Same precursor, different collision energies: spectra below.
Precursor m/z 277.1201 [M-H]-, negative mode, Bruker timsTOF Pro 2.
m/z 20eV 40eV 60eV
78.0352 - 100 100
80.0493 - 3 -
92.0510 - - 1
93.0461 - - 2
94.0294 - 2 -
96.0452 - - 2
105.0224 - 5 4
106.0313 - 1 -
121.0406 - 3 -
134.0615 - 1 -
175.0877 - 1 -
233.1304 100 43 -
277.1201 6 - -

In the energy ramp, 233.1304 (C13H17N2O2-) starts as the base peak and 78.0352 (C5H4N-) ends as it.
Molecular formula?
C14H18N2O4
Enter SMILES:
CC1(C)CC(NC(=O)c2cccc(C(=O)O)n2)CCO1
